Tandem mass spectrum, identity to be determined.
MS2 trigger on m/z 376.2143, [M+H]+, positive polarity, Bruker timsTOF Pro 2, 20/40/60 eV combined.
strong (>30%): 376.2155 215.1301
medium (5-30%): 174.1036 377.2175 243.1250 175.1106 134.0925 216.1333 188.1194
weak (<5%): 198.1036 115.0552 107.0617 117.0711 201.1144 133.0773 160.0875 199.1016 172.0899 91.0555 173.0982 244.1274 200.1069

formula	C22H25N5O
rdbe	13
smiles	n1c(C)cc(C)nc1-n1nc(C)c(CC(=O)NC2(c3ccccc3)CC2)c1C
